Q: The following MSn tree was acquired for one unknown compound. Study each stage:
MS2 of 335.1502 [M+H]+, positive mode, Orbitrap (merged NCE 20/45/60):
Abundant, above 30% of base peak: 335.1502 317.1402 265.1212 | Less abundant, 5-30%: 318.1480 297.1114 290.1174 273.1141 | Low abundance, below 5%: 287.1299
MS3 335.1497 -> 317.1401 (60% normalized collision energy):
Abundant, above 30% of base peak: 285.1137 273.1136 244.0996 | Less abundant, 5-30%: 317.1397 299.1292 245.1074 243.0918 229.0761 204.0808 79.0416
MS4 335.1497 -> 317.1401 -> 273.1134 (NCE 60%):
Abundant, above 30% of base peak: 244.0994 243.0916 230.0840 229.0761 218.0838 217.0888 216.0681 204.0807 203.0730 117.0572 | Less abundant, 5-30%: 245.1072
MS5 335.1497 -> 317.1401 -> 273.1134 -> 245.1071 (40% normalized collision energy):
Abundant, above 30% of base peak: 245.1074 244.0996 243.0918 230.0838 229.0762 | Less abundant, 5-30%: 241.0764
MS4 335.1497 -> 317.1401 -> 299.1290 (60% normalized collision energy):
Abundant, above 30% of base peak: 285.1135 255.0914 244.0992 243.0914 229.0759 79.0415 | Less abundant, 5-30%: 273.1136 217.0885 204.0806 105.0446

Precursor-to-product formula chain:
C19H19N4O2+ -(H2O)-> C19H17N4O+ -(C2H4O)-> C17H13N4+ -(N2)-> C17H13N2+
C19H19N4O2+ -(H2O)-> C19H17N4O+ -(H2O)-> C19H15N4+
From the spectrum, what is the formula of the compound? C19H18N4O2
Any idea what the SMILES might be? n1(CCO)cc(-c2ccc3c(c2)CCC3=NO)c(-c2ccncc2)n1
